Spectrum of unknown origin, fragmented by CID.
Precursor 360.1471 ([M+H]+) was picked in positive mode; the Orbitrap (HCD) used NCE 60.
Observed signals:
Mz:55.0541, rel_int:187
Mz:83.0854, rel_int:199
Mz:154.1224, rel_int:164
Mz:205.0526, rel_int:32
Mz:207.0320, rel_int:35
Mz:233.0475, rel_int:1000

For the [M+H]+ case the neutral comes to 360.1471 - 1.0073 = 359.1398 Da.
Entry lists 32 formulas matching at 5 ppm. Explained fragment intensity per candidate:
C18H22N3O3P -0.2 ppm, 100%
C19H22ClN3O2 -0.6 ppm, 100%
C16H25NO6S -1.2 ppm, 100%
C20H17N5O2 +4.5 ppm, 100%
On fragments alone C19H22ClN3O2 and C20H17N5O2 are a draw. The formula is C19H22ClN3O2 (-0.6 ppm, RDBE 10).
Which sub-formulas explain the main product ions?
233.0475 C12H10ClN2O+, loss of C7H13NO
207.0320 C10H8ClN2O+, loss of C9H15NO
205.0526 C11H10ClN2+, loss of C8H13NO2
154.1224 C9H16NO+, loss of C10H7ClN2O
83.0854 C6H11+, loss of C13H12ClN3O2
55.0541 C4H7+, loss of C15H16ClN3O2
It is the C19H22ClN3O2 compound drawn as O=C(CC1CCCC1)NCCn1nc(-c2ccc(Cl)cc2)ccc1=O.
